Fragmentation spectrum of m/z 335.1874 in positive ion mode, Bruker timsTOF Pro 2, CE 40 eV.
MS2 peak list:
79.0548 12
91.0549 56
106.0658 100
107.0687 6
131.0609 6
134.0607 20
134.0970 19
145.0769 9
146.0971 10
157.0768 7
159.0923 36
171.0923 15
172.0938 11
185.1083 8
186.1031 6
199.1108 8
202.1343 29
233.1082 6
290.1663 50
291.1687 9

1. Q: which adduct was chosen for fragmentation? [M+H]+
2. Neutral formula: C20H22N4O
3. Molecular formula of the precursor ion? C20H23N4O+
4. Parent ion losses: CH3NO (formamide (or NH3 + CO)) to 290.1663
5. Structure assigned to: 2-[4-(2-cyanophenyl)-1,4-diazepan-1-yl]-2-phenylacetamide
6. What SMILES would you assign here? N#Cc1ccccc1N1CCCN(C(C(N)=O)c2ccccc2)CC1
